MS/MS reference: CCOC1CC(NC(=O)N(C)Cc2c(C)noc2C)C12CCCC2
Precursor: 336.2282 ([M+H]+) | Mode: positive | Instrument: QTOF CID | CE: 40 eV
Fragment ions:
<peaks>
[68.0496,49] = C4H6N+,
[77.0385,3] = C6H5+,
[79.0542,23] = C6H7+,
[81.0699,4] = C6H9+,
[99.0550,2] = C4H7N2O+,
[107.0855,13] = C8H11+,
[110.0603,100] = C6H8NO+,
[124.1127,17] = C8H14N+
</peaks>
Ion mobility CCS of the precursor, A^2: 179.9
